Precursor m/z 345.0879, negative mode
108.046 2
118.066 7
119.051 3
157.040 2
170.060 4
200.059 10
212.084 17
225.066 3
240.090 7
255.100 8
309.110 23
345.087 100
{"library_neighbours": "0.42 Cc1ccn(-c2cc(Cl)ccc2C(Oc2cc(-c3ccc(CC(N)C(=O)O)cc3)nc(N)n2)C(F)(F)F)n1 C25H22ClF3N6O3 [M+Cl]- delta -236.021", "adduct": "[M-H]-", "candidate_formulas": "C15H15ClN6O2 (+2.0 ppm), C13H14N8O2S (-2.5 ppm), C23H13F3 (-5.1 ppm), C14H16F2N2O6 (-7.1 ppm), C12H15FN4O7 (+7.8 ppm); 102 CHNOPSFCl formulas within 10 ppm", "formula": "C15H15ClN6O2", "fragments": "309.110 C15H13N6O2-, 118.066 C8H8N-", "groups": "amide, benzene ring, aryl chloride", "smiles": "Cc1noc(Cl)c1CCC(=O)Nc1cccc(Cc2nn[nH]n2)c1", "instrument": "Bruker timsTOF Pro 2", "collision_energy": "stepped 20/40/60 eV", "ccs": "175.9"}
